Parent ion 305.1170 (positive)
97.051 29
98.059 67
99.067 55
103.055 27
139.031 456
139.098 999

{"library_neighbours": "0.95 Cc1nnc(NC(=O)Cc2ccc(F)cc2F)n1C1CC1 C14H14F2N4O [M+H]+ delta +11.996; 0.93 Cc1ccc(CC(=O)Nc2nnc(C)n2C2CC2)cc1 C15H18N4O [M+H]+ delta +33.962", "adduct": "[M+H]+", "formula": "C15H17ClN4O", "fragments": "139.098 C6H11N4+, 139.031 C8H8Cl+, 99.067 C3H7N4+", "smiles": "Cc1cccc(CC(=O)Nc2nnc(C)n2C2CC2)c1Cl", "instrument": "Bruker timsTOF Pro 2", "collision_energy": "40 eV", "ccs": "164.2"}
